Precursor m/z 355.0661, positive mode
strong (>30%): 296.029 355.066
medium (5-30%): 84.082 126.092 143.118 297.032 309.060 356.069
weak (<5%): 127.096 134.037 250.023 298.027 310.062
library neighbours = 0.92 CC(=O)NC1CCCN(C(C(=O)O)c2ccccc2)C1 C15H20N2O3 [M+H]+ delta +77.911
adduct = [M+H]+
formula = C15H19BrN2O3
fragments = 309.060 C14H18BrN2O+; 296.029 C13H15BrNO2+; 143.118 C7H15N2O+; 126.092 C7H12NO+; 84.082 C5H10N+
diagnostic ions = 84.082 = tetrahydropyridinium (piperidine type)
rdbe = 7
smiles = CC(=O)NC1CCCN(C(C(=O)O)c2ccccc2Br)C1
instrument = Bruker timsTOF Pro 2
collision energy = 20 eV
ccs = 170.9
